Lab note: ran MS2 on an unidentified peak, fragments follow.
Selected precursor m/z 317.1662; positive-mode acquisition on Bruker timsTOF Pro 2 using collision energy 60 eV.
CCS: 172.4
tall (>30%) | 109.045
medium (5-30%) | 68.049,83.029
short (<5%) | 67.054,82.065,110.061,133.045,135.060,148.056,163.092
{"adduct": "[M+H]+", "neutral_mass": "316.1587", "precursor_ion": "C18H22FN2O2+", "fragments": "109.045 C7H6F+, 68.049 C4H6N+", "diagnostic_ions": "109.045 = fluorobenzyl", "formula": "C18H21FN2O2", "rdbe": "9", "groups": "amide, benzene ring, aryl fluoride", "smiles": "Cc1noc(C)c1CNC(=O)C1(c2cccc(F)c2)CCCC1"}
